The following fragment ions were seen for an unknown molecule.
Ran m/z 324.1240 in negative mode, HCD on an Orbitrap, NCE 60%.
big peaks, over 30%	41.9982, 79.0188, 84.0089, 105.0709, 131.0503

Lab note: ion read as [M-H]-, so M = 324.1240 + 1.0073 = 325.1313 Da.
Of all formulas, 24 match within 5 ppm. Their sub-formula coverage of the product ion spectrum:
C19H19NO4 -0.4 ppm, 100%
C14H20ClN5O2 +2.2 ppm, 100%
C12H19N7O2S -2.5 ppm, 100%
Result: C19H19NO4 (-0.4 ppm, RDBE 11). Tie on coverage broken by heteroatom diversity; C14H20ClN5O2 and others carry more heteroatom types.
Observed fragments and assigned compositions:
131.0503 C9H7O-, loss of C10H11NO3
105.0709 C8H9-, loss of C11H9NO4
84.0089 C3H2NO2-, loss of C16H16O2
79.0188 C5H3O-, loss of C14H15NO3
41.9982 CNO-, loss of C18H18O3; cyanate
Each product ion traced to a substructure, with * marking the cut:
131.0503 *C(=O)Cc1cccc(C)c1
105.0709 *Cc1cccc(C)c1
84.0089 *C(=O)NCC(*)O
Best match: Cc1cccc(CC(=O)NCC(O)c2ccc(-c3ccco3)o2)c1 [C19H19NO4]
Stereo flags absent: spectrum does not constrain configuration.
